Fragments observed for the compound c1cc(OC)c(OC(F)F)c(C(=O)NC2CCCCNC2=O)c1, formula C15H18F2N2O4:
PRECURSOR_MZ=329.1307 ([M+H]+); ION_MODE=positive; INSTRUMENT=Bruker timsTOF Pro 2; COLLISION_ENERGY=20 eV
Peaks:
idx;Mass;rel. int.;annotation
1;289.119;100;C15H17N2O4+
2;112.076;37;C6H10NO+
3;201.037;34;C9H7F2O3+
4;309.125;24;C15H18FN2O4+
5;150.055;21;C8H8NO2+
6;178.050;14;C9H8NO3+
7;261.124;13;C14H17N2O3+
8;329.130;9;C15H19F2N2O4+
Ion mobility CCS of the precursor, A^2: 167.8
